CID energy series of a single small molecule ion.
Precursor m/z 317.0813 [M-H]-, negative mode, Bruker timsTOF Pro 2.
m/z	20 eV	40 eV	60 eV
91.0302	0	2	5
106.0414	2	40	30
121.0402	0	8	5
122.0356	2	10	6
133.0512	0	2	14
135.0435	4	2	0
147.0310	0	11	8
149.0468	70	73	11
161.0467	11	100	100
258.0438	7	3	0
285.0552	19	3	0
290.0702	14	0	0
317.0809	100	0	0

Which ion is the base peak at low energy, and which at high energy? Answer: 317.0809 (C15H14ClN4O2-) and 161.0467 (C7H5N4O-), respectively.
Fragmentation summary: 285.0552 C14H10ClN4O-, 161.0467 C7H5N4O-, 149.0468 C6H5N4O-, 147.0310 C6H3N4O-, 133.0512 C6H5N4-, 106.0414 C5H4N3-
Molecular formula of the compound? C15H15ClN4O2
Which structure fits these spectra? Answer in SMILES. COC(CNc1ncnc2onc(C)c12)c1ccc(Cl)cc1
